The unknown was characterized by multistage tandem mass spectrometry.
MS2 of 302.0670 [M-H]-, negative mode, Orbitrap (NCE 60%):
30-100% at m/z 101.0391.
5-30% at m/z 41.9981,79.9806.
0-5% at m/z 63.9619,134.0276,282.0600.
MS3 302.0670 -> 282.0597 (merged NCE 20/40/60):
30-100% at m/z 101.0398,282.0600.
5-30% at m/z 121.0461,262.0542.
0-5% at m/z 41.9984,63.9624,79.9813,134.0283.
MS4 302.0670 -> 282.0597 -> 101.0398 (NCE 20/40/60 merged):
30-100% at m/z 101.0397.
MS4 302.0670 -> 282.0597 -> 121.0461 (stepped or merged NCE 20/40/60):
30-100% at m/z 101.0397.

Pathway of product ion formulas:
C13H14F2NO3S- -(FH)-> C13H13FNO3S- -(C5H8FNO3S)-> C8H5-
C13H14F2NO3S- -(FH)-> C13H13FNO3S- -(C5H7NO3S)-> C8H6F-
Q: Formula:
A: C13H15F2NO3S
Q: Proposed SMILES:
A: CC1(S(=O)(=O)NC(=O)C(F)(F)Cc2ccccc2)CC1
